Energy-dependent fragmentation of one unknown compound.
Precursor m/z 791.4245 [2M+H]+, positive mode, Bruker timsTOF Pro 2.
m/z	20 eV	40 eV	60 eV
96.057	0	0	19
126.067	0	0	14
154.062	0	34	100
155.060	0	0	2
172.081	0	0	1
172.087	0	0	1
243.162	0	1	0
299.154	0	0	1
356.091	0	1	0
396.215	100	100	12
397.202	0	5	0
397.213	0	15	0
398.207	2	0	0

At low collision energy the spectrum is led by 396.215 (C20H26N7O2+); at high energy, 154.062 (C6H8N3O2+) takes over.
Formula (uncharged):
C20H25N7O2
Structure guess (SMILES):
O=C(COCc1nncn1C)N1Cc2cnn(-c3ccccn3)c2CC(C)(C)C1
